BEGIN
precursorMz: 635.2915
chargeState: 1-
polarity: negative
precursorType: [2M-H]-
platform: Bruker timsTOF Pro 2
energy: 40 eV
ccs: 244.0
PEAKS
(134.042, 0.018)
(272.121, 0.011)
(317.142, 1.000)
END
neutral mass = 318.1492
formula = C16H19FN4O2
smiles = NC(=O)CN1CCC(NC(=O)c2cc3c(F)cccc3[nH]2)CC1
